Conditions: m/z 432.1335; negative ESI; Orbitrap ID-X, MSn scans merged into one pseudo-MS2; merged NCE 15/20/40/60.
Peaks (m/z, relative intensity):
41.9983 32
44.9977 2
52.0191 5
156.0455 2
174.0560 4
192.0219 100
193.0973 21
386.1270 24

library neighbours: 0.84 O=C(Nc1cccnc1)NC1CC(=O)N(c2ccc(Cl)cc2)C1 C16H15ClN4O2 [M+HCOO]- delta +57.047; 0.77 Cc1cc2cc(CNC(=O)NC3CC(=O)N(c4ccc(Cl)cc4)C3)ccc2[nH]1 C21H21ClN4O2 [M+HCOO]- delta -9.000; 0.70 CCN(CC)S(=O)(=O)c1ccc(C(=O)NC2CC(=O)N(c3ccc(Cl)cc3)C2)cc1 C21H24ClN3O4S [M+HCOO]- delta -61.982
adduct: [M+HCOO]-
neutral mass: 387.1350
candidate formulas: C20H22ClN3O3 (+0.8 ppm), C8H22ClF4N9S (+2.4 ppm), C16H23F2N5S2 (-2.6 ppm), C13H24F2N3O6P (-4.6 ppm); 53 CHNOPSFCl formulas within 5 ppm
formula: C20H22ClN3O3
diagnostic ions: 41.9983 = cyanate
groups: lactam; alcohol; urea; benzene ring; aryl chloride
smiles: O=C(NC1CC(=O)N(c2ccc(Cl)cc2)C1)N(CCO)Cc1ccccc1
